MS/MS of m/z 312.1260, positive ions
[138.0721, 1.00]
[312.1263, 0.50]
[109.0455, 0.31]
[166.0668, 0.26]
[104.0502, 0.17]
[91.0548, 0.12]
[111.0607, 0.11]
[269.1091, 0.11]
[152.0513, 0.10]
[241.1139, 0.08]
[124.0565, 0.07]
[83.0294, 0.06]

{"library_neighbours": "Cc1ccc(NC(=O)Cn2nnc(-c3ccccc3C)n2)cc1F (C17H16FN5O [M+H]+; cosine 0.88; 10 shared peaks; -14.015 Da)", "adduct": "[M+H]+", "candidate_formulas": "C13H23F2NOS2 (-0.6 ppm), C18H18ClN3 (-0.6 ppm), C10H22ClN5O2S (+1.4 ppm), C16H14FN5O (+1.6 ppm); 36 CHNOPSFCl formulas within 10 ppm", "formula": "C16H14FN5O", "fragments": "166.0668 C9H9FNO+; 138.0721 C8H9FN+; 111.0607 C7H8F+; 109.0455 C7H6F+; 91.0548 C7H7+", "groups": "amide, benzene ring, aryl fluoride", "smiles": "C(C(=O)Nc1cc(F)ccc1C)n1nnc(-c2ccccc2)n1", "name": "N-(5-fluoro-2-methylphenyl)-2-(5-phenyl-2H-1,2,3,4-tetrazol-2-yl)acetamide", "instrument": "Bruker timsTOF Pro 2", "collision_energy": "stepped 20/40/60 eV", "ccs": "177.4"}
